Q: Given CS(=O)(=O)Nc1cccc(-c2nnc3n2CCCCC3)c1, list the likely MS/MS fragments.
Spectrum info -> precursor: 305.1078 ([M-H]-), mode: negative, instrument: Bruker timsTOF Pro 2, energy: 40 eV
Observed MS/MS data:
76.9715, 5.0 <CHO2S-> | 117.0440, 2.2 <C7H5N2-> | 172.0735, 4.9 | 198.0914, 2.0 | 225.1159, 27.5 <C13H13N4-> | 226.1227, 100.0 <C13H14N4-> | 227.1296, 97.3 <C13H15N4-> | 305.1085, 21.3 <C14H17N4O2S->
